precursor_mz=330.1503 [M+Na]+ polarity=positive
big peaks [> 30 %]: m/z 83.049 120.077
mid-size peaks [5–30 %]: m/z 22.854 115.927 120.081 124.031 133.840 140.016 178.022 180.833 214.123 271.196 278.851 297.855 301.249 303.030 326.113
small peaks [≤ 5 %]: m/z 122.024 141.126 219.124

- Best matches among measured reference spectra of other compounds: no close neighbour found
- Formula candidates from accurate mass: C17H25NO2S (+1.6 ppm), C14H26FNO3S (-2.2 ppm), C14H24ClF2N3 (-5.2 ppm); 17 CHNOPSFCl formulas within 10 ppm
- Determine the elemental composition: C17H25NO2S
- What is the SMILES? Cc1ccccc1CS(=O)C(C)C(=O)NC1CCCCC1
- Exam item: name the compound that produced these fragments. N-cyclohexyl-2-[(2-methylphenyl)methanesulfinyl]propanamide
- Which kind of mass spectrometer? Bruker timsTOF Pro 2
- CE: 60 eV
- CCS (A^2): 185.5
